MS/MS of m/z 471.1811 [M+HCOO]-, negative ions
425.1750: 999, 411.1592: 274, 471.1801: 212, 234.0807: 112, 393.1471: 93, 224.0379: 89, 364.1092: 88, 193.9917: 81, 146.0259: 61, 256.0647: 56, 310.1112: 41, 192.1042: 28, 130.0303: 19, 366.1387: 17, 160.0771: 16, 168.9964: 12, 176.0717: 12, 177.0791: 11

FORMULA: C20H30N2O6S
FRAGMENTS: 425.1750 C20H29N2O6S-; 411.1592 C19H27N2O6S-; 234.0807 C9H16NO4S-
NEUTRAL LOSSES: CH2O2 (formic acid from the adduct) to 425.1750
SMILES: CCC(=O)NCc1cc(S(=O)(=O)N2CC(C)(C)OC3(CCOC3)C2)ccc1OC
NAME: N-{[5-({7,7-dimethyl-2,6-dioxa-9-azaspiro[4.5]decan-9-yl}sulfonyl)-2-methoxyphenyl]methyl}propanamide
INSTRUMENT: Bruker timsTOF Pro 2
COLLISION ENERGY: stepped 20/40/60 eV
CCS: 205.1
